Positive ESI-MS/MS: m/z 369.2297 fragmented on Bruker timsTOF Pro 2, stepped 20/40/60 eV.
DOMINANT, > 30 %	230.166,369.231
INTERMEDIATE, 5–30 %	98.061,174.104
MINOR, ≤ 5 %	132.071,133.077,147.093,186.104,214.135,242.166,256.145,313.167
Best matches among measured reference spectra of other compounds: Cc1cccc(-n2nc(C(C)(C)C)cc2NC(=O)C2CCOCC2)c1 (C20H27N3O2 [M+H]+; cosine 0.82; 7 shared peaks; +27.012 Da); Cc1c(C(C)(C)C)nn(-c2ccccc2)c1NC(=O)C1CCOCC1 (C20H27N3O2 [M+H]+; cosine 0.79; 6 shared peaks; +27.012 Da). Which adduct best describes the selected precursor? [M+H]+. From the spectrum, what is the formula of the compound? C21H28N4O2. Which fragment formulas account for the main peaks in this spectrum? 230.166 C14H20N3+, 174.104 C10H12N3+, 98.061 C5H8NO+. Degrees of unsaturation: 10. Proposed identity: 1-acetyl-N-[3-tert-butyl-1-(3-methylphenyl)-1H-pyrazol-5-yl]pyrrolidine-3-carboxamide. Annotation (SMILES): CC(=O)N1CCC(C(=O)Nc2cc(C(C)(C)C)nn2-c2cccc(C)c2)C1.
